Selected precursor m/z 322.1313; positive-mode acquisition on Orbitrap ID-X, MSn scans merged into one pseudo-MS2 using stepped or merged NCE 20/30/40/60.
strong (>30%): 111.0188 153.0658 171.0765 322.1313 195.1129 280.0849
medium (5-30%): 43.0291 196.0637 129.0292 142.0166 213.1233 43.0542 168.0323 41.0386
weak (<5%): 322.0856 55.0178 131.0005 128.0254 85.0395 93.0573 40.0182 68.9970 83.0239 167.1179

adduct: [M+H]+
formula: C16H20ClN3O2
smiles: CCCOc1nn(CCC)cc1C(=O)Nc1ccccc1Cl
